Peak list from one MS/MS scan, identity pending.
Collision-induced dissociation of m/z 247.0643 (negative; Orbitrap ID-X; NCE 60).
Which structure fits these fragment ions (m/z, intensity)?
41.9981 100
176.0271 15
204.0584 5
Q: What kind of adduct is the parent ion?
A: [M-H]-
Q: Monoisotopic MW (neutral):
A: 248.0716
Q: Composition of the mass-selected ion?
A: C13H12ClN2O-
Q: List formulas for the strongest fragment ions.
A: 204.0584 C12H11ClN-; 176.0271 C10H7ClN-; 41.9981 CNO-
Q: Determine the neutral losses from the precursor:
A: CHNO (isocyanic acid) to 204.0584
Q: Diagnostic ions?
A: 41.9981 = cyanate
Q: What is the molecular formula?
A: C13H13ClN2O
Q: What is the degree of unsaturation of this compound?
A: 8
Q: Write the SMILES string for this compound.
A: NC(=O)C1CCCc2c1[nH]c1ccc(Cl)cc21
